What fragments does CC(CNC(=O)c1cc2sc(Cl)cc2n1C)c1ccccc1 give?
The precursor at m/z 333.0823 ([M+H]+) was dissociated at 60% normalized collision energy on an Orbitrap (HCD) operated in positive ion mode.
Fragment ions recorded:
91.054:999[C7H7+] 128.956:208 130.972:54 137.029:468[C7H7NS+] 169.983:270[C7H5ClNS+] 171.998:108[C7H7ClNS+] 197.978:405[C8H5ClNOS+]
